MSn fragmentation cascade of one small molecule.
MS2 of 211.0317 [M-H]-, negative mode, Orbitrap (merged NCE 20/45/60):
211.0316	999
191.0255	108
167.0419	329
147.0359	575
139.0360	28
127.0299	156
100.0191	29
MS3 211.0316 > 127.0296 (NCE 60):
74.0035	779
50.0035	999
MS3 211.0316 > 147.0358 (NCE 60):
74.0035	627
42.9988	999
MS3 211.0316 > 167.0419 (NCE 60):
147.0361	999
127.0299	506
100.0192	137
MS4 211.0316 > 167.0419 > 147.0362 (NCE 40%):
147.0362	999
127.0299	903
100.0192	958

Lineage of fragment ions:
C9H5F2N2O2- -(CH2F2O2)-> C8H3N2-
C9H5F2N2O2- -(CHFO2)-> C8H4FN2-
C9H5F2N2O2- -(CO2)-> C8H5F2N2- -(FH)-> C8H4FN2-
formula: C9H6F2N2O2
smiles: O=C(O)c1ccc2nc(C(F)F)[nH]c2c1
